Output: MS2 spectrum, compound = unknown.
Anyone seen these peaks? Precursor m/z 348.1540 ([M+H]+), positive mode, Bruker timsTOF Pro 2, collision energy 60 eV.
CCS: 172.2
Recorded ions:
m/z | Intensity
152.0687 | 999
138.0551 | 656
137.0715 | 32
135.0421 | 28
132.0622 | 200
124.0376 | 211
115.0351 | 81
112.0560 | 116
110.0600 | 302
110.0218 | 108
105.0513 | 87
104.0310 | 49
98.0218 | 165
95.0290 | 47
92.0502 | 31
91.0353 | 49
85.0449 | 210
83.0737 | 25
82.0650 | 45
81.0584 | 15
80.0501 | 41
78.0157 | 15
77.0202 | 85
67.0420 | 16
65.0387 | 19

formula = C15H20F3N3O3
groups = amide; piperidine; trifluoromethyl
smiles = CCCc1nc(C(=O)NC2CCC(C(F)(F)F)N(C(C)=O)C2)co1
